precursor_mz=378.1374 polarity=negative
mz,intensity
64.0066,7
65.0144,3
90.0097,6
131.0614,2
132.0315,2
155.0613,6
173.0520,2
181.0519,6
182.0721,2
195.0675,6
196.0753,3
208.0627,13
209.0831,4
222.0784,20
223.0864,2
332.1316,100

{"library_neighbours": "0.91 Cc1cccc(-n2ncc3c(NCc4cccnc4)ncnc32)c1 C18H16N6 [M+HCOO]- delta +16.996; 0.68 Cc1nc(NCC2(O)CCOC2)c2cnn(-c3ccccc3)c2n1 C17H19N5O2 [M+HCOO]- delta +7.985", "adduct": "[M+HCOO]-", "formula": "C19H16FN5", "smiles": "Cc1ccccc1-n1ncc2c(NCc3ccc(F)cc3)ncnc21", "instrument": "Orbitrap ID-X, MSn scans merged into one pseudo-MS2", "collision_energy": "NCE 15/20/40/60 merged"}
